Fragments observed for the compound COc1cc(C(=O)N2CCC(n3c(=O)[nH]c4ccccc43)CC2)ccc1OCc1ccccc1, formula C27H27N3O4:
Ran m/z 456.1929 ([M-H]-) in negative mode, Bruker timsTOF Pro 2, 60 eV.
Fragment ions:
92.0267 : 51,
107.0136 : 82,
120.0215 : 85,
122.0378 : 596,
132.0329 : 117 = C7H4N2O-,
133.0411 : 1000 = C7H5N2O-,
150.0318 : 68,
159.0570 : 91 = C9H7N2O-,
216.0673 : 132,
216.1142 : 153 = C12H14N3O-,
350.1147 : 61 = C19H16N3O4-
